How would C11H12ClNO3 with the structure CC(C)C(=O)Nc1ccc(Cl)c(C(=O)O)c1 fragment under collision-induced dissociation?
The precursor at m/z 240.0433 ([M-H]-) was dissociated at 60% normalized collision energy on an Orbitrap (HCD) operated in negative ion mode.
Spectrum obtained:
strong (>30%): 110.061 [C6H8NO-] 160.076 [C10H10NO-]
medium (5-30%): 90.034
